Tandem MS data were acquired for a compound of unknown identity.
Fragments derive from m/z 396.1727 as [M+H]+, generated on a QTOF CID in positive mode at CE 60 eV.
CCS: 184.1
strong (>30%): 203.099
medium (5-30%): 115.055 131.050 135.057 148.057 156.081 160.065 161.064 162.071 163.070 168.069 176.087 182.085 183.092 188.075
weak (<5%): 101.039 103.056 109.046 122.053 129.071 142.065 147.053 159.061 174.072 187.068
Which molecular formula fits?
C22H22FN3O3
Which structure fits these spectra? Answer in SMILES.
c1c(C(C)NC(=O)CCc2ccc(C(=O)O)cc2)ccc(-n2cc(C)cn2)c1F
